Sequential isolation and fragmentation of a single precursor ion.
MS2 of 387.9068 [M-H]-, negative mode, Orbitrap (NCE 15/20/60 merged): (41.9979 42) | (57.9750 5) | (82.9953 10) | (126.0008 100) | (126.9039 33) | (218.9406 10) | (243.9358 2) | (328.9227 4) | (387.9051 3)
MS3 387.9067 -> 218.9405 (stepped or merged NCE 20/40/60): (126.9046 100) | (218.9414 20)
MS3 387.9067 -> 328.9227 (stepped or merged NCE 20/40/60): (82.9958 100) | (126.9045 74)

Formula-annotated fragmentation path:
C11H7IN3OS2- -(CHNS)-> C10H6IN2OS-
What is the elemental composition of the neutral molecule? C11H8IN3OS2
Putative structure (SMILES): O=C(NC(=S)Nc1ccc(I)cn1)c1cccs1
